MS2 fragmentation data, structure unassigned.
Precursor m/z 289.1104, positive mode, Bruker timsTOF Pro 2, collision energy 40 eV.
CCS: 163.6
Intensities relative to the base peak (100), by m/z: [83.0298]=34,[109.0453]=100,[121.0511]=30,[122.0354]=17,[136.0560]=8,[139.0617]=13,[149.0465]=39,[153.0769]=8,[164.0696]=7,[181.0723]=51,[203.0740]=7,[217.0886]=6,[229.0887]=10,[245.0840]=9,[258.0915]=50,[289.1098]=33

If [M+H]+ is correct, the neutral compound is 289.1104 - 1.0073 = 288.1031 Da.
Of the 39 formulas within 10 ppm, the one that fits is C14H13FN4O2 (+3.0 ppm, RDBE 10).
Fragment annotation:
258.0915 C13H11FN4O+, loss of CH3O
181.0723 C7H9N4O2+, loss of C7H5F
121.0511 C5H5N4+, loss of C9H9FO2
109.0453 C7H6F+, loss of C7H8N4O2; fluorobenzyl
83.0298 C5H4F+, loss of C9H10N4O2
Q: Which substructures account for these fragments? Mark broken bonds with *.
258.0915 *Cc1cc(Oc2cc(F)ccc2C)n2ncnc2n1
181.0723 *Oc1cc(COC)nc2ncnn12
121.0511 *c1cc(*)n2ncnc2n1
109.0453 *c1cc(F)ccc1C
Verdict: 7-(5-fluoro-2-methylphenoxy)-5-(methoxymethyl)-[1,2,4]triazolo[1,5-a]pyrimidine, formula C14H13FN4O2, SMILES COCc1cc(Oc2cc(F)ccc2C)n2ncnc2n1.
